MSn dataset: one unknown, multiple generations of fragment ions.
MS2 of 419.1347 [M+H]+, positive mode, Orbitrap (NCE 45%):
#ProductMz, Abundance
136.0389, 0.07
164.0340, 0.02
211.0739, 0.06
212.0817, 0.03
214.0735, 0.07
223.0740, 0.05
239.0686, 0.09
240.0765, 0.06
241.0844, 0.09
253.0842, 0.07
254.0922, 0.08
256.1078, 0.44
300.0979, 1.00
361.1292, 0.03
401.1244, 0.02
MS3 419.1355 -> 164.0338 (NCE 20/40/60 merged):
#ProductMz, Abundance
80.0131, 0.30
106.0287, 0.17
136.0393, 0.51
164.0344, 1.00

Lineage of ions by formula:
C22H19N4O5+ -(C14H13N3O2)-> C8H6NO3+
formula	C22H18N4O5
name	N-(2H-1,3-BENZODIOXOL-5-YL)-7-(3,4-DIMETHOXYPHENYL)PYRAZOLO[1,5-A]PYRIMIDINE-2-CARBOXAMIDE
smiles	COc1ccc(-c2ccnc3cc(C(=O)Nc4ccc5c(c4)OCO5)nn23)cc1OC
